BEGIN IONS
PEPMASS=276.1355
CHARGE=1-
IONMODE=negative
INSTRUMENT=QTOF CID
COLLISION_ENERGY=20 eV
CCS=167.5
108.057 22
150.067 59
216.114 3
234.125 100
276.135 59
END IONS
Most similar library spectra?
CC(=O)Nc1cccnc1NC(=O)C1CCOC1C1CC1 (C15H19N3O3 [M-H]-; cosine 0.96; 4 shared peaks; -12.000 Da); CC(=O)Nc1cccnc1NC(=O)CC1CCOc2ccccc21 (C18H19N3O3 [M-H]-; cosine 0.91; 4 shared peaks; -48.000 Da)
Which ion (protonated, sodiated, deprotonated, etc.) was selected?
[M-H]-
Neutral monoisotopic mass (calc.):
277.1426
Formula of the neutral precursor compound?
C14H19N3O3
Identify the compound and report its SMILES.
CC(=O)Nc1cccnc1NC(=O)C1CCCOCC1
